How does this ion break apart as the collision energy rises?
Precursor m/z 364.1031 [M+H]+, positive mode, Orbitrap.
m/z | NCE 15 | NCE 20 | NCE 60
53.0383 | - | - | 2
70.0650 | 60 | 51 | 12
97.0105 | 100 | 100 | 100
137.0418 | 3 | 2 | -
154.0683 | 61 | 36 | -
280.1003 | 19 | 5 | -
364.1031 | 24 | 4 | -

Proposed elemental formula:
C18H21NO3S2
Structure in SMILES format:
CS(=O)(=O)c1ccc(CCC(=O)N(Cc2ccsc2)C2CC2)cc1
